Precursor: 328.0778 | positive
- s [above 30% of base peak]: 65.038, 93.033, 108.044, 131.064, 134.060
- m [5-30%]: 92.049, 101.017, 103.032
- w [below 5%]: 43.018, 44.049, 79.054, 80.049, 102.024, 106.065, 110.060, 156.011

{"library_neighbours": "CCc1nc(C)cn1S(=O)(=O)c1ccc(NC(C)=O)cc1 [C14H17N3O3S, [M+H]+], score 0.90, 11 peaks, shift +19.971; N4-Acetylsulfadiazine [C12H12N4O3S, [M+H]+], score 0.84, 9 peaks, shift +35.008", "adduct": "[M+H]+", "candidate_formulas": "C9H13F3N5O3P (-0.9 ppm), C10H15F2N3O5S (+1.5 ppm), C13H17N3O3S2 (-1.9 ppm), C14H18NO4PS (+3.4 ppm), C7H14ClF4N5O3 (-4.9 ppm); 39 CHNOPSFCl formulas within 5 ppm", "formula": "C13H17N3O3S2", "rdbe": "7", "smiles": "CCSC1=NCCN1S(=O)(=O)c1ccc(NC(C)=O)cc1", "instrument": "Orbitrap ID-X", "collision_energy": "NCE 60%"}
